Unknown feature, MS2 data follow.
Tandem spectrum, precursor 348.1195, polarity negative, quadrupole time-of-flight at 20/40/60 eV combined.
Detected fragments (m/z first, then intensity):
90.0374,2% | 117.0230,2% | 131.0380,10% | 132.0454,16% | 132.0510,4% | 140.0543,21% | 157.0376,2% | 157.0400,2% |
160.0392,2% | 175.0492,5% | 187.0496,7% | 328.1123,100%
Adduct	[M-H]-
Formula	C17H20FN3O2S
Smiles	CC(=O)Nc1cc(C(=O)NCCc2csc(C(C)C)n2)ccc1F
Name	3-acetamido-4-fluoro-N-{2-[2-(propan-2-yl)-1,3-thiazol-4-yl]ethyl}benzamide
